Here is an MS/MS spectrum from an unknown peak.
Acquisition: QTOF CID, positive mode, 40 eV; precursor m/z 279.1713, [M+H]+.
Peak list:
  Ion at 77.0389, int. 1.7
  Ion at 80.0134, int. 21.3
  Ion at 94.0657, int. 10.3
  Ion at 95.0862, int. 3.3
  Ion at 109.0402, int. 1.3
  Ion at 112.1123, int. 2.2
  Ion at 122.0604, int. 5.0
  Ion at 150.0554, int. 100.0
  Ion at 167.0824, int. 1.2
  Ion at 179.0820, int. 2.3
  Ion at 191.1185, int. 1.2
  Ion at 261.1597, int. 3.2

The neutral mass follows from [M+H]+ as 279.1713 - 1.0073 = 278.1640 Da.
14 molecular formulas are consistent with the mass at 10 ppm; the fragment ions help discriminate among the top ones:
C15H22N2O3 +3.5 ppm, 100%
C10H23ClN6O +6.6 ppm, 74%
C8H19FN8O2 +9.1 ppm, 15%
Fragment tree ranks C15H22N2O3 first (+3.5 ppm, RDBE 6).
Explaining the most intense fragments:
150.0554 C8H8NO2+, loss of C7H15NO
122.0604 C7H8NO+, loss of C8H15NO2
95.0862 C7H11+, loss of C8H12N2O3
94.0657 C6H8N+, loss of C9H15NO3
80.0134 C4H2NO+, loss of C11H21NO2
Matched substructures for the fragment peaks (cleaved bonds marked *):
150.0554 *C(=O)c1onc2c1CCCC2
122.0604 *c1onc2c1CCCC2
Final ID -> CC1(C)CN(C(=O)c2onc3c2CCCC3)CCC1O | C15H22N2O3
